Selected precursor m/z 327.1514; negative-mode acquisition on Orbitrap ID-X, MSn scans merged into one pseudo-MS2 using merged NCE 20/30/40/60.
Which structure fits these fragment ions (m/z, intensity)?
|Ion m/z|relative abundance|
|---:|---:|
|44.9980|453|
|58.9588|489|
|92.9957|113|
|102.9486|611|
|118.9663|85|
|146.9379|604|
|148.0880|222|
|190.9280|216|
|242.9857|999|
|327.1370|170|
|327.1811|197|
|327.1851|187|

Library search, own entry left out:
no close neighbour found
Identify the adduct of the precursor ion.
[M-H]-
What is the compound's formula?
C19H21FN2O2
Structure, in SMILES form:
CC(Cc1ccccc1F)NC(=O)NC1Cc2ccccc2C1O
